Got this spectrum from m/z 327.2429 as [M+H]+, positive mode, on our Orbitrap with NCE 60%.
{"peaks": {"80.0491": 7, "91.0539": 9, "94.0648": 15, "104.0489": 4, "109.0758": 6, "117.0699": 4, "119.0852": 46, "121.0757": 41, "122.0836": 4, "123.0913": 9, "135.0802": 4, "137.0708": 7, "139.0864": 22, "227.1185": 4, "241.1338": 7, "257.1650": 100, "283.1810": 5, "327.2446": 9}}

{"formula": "C21H30N2O", "class": "Organic oxygen compounds > Organooxygen compounds > Ethers", "groups": "benzene ring, pyridine", "smiles": "Cc1c(NC(CC)CC)cc(C)nc1Oc1c(C)cc(C)cc1C"}
